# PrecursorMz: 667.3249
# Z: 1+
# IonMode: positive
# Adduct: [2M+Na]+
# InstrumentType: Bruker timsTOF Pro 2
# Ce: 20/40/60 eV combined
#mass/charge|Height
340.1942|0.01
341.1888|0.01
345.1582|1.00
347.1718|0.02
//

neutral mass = 322.1681
formula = C20H22N2O2
